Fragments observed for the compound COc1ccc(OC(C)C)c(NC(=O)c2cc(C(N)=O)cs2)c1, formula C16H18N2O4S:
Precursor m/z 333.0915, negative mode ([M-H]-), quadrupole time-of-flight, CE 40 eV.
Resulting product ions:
strong (>30%): 82.9960 126.0019
medium (5-30%): 149.0120 275.0138
weak (<5%): 164.0353 232.0068
